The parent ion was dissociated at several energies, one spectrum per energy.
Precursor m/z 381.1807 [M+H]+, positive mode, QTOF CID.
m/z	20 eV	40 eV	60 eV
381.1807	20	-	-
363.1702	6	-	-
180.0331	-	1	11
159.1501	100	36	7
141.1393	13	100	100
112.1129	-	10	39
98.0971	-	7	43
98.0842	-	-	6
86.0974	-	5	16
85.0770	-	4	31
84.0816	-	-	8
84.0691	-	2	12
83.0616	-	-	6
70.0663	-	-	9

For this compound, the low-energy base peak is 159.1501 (C8H19N2O+) and the high-energy base peak is 141.1393 (C8H17N2+).
Peak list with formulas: 180.0331 C8H7ClN3+, 159.1501 C8H19N2O+, 141.1393 C8H17N2+, 112.1129 C7H14N+, 98.0971 C6H12N+, 86.0974 C5H12N+, 85.0770 C4H9N2+, 84.0691 C4H8N2+
Identify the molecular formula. C17H25ClN6O2
Proposed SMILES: CC(C)(O)CN1CCN(C(=O)NCCc2cnc3c(Cl)cnn3c2)CC1
Name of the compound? N-(2-{3-chloropyrazolo[1,5-a]pyrimidin-6-yl}ethyl)-4-(2-hydroxy-2-methylpropyl)piperazine-1-carboxamide
